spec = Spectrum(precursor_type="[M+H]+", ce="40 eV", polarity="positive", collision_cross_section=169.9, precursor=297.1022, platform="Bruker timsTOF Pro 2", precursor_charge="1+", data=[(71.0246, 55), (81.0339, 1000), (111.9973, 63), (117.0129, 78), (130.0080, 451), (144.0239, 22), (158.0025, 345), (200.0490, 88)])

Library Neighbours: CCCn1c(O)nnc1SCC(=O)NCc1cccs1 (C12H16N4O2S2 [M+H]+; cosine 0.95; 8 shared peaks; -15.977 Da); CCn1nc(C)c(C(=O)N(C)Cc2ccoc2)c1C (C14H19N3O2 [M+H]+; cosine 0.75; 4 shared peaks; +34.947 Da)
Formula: C12H16N4O3S
Fragments: 200.0490 C7H10N3O2S+, 158.0025 C4H4N3O2S+, 130.0080 C3H4N3OS+, 111.9973 C3H2N3S+, 81.0339 C5H5O+
Groups: amide, thioether, furan
Smiles: CCCn1c(O)nnc1SCC(=O)NCc1ccco1
